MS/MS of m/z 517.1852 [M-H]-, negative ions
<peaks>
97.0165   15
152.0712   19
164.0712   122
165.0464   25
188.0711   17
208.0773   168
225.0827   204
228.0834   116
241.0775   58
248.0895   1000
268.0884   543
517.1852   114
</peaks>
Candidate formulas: C17H34ClF2N8O2PS (+1.0 ppm), C15H34N8O8S2 (-3.1 ppm), C26H26F4N4O3 (-3.1 ppm), C19H26F4N10OS (-4.5 ppm); 214 CHNOPSFCl formulas within 5 ppm
Neutral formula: C26H26F4N4O3
Annotated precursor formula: C26H25F4N4O3-
Annotate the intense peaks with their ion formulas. 225.0827 C14H10FN2-; 164.0712 C9H10NO2-
Structure, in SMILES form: NC(=O)C(CC1CC1)C(CCC(F)(F)F)C(=O)NC1N=C(c2ccccc2)c2cccc(F)c2NC1=O
Instrument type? Orbitrap ID-X
CE: merged NCE 20/30/60
